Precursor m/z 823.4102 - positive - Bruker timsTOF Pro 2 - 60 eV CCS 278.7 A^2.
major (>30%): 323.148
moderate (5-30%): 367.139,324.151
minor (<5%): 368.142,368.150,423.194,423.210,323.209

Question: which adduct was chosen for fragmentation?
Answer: [2M+Na]+
Question: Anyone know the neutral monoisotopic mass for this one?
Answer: 400.2111
Question: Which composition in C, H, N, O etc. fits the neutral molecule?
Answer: C21H28N4O4
Question: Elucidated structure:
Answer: Cc1noc(-c2ccccc2C(=O)NC2CCN(C(=O)OC(C)(C)C)C(C)C2)n1
